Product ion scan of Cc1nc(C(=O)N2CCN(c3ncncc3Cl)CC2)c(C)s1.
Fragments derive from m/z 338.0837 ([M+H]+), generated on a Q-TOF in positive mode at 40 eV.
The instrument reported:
70.9958 | 4%; 98.9906 | 15%; 140.0169 | 100%; 158.0277 | 2%; 209.0748 | 9%
